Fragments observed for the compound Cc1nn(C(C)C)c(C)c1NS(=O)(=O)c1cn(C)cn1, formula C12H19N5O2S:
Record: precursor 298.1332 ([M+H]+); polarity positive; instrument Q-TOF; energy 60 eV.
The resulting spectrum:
70.054;0.16
74.007;0.11
80.050;0.06 C5H6N+
82.054;0.04 C4H6N2+
83.062;0.07 C4H7N2+
95.061;0.05 C5H7N2+
96.070;0.03 C5H8N2+
97.077;0.18 C5H9N2+
101.018;1.00 C3H5N2S+
107.061;0.04
110.072;0.31 C5H8N3+
111.080;0.53
121.076;0.19 C7H9N2+
129.012;0.70 C4H5N2OS+
130.011;0.03
138.103;0.75 C7H12N3+
